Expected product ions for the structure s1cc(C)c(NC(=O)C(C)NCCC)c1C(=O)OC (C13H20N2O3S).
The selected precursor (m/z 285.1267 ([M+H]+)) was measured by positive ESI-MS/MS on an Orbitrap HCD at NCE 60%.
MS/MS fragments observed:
Mz = [86.0961, 44.0493, 43.0541, 41.0384];
i = [1.00, 0.63, 0.07, 0.06];
ion = ["C5H12N+", "C2H6N+", "C3H7+", "C3H5+"]
